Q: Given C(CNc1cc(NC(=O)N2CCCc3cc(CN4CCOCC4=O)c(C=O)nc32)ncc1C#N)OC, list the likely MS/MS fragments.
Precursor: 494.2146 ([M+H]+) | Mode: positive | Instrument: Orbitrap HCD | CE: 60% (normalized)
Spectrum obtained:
219.0879 354
193.0973 36
187.0616 168
175.0867 999
165.1023 422
164.0706 36
162.0664 30
161.0459 69
147.0917 294
138.0550 76
95.0127 82
86.0600 39
